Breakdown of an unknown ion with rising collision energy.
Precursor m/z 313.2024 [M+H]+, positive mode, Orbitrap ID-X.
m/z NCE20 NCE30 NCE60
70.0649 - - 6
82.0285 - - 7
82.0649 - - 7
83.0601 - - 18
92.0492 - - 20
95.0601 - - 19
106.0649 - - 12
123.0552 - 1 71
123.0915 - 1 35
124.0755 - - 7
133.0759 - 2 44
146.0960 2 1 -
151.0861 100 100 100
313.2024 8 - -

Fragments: 151.0861 C8H11N2O+, 133.0759 C8H9N2+, 123.0915 C7H11N2+, 106.0649 C7H8N+, 95.0601 C5H7N2+, 92.0492 C6H6N+, 83.0601 C4H7N2+
Formula: C18H24N4O
Smiles: CC(C)c1nn(C)cc1C(=O)N1CC(N)C(c2ccccc2)C1
Name: (3S,4R)-1-[1-methyl-3-(propan-2-yl)-1H-pyrazole-4-carbonyl]-4-phenylpyrrolidin-3-amine
